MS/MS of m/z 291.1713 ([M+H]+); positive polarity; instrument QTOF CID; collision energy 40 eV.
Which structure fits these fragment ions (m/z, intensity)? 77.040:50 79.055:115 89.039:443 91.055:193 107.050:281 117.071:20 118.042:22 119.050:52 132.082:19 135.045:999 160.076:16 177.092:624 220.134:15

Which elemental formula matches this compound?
C16H22N2O3
Ion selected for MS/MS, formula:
C16H23N2O3+
Can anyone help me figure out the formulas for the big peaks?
177.092 C11H13O2+; 135.045 C8H7O2+; 89.039 C7H5+
SMILES:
CC(C)OCc1ccc(C(=O)N2CCNC(=O)CC2)cc1
Any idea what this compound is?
1-{4-[(propan-2-yloxy)methyl]benzoyl}-1,4-diazepan-5-one
